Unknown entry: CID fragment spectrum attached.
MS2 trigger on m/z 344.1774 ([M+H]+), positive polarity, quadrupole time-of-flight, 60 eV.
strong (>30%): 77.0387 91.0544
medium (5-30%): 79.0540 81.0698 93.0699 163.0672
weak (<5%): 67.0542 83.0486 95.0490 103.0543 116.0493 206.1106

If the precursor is [M+H]+, then M = 344.1774 - 1.0073 = 343.1701 Da.
Entry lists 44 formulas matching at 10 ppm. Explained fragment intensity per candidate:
C19H22FN3O2 +1.5 ppm, 100%
C11H21N9O4 -4.4 ppm, 100%
C17H21F4N3 +8.6 ppm, 100%
C14H20F3N7 -9.0 ppm, 100%
C15H18FN9 +9.3 ppm, 100%
Tied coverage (C19H22FN3O2 / C11H21N9O4). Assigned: C19H22FN3O2 | +1.5 ppm | RDBE 10
Fragment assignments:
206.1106 C11H13FN3+, loss of C8H10O2
163.0672 C9H8FN2+, loss of C10H15NO2
116.0493 C8H6N+, loss of C11H17FN2O2
93.0699 C7H9+, loss of C12H14FN3O2
91.0544 C7H7+, loss of C12H16FN3O2
81.0698 C6H9+, loss of C13H14FN3O2
79.0540 C6H7+, loss of C13H16FN3O2
77.0387 C6H5+, loss of C13H18FN3O2; phenyl
For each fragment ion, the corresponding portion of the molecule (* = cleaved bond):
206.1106 *N1CCN(c2ccc(C#N)cc2F)CC1
What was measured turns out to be N#Cc1ccc(N2CCN(C(=O)C3CC34CCOCC4)CC2)c(F)c1, i.e. C19H22FN3O2.
